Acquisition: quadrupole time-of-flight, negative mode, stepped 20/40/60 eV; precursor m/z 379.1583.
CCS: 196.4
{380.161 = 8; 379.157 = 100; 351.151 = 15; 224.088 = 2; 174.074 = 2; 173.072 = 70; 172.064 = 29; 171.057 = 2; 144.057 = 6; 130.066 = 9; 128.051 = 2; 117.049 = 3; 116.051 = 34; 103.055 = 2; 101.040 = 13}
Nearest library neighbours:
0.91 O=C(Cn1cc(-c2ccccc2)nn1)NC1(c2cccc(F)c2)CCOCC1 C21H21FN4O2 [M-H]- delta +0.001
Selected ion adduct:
[M-H]-
Neutral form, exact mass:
380.1649
Formulas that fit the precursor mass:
C21H21FN4O2 (+1.9 ppm), C18H25FN4O2S (-7.0 ppm), C13H28ClF3N4OS (+8.2 ppm), C13H22F2N6O5 (+9.5 ppm); 95 CHNOPSFCl formulas within 10 ppm
Anyone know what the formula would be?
C21H21FN4O2
How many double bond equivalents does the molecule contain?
13
In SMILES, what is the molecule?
C1(NC(=O)Cn2cc(-c3ccccc3)nn2)(c2ccc(F)cc2)CCOCC1
Which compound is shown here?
N-[4-(4-fluorophenyl)oxan-4-yl]-2-(4-phenyl-1H-1,2,3-triazol-1-yl)acetamide
